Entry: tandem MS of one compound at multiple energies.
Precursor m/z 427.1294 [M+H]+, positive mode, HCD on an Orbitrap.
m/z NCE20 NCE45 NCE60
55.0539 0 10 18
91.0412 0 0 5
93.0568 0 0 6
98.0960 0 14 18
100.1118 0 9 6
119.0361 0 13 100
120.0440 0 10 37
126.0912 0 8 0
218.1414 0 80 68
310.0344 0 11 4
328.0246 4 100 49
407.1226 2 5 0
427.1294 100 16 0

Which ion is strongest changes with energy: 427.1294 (C20H22F3N2O3S+) at the low end, 119.0361 (C7H5NO+) at the high end.
1. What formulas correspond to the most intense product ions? 328.0246 C14H9F3NO3S+, 310.0344 C14H10F2NO3S+, 218.1414 C13H18N2O+, 120.0440 C7H6NO+, 119.0361 C7H5NO+, 98.0960 C6H12N+, 55.0539 C4H7+
2. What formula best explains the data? C20H21F3N2O3S
3. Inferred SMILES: O=C(c1ccc(NS(=O)(=O)c2cccc(C(F)(F)F)c2)cc1)N1CCCCCC1
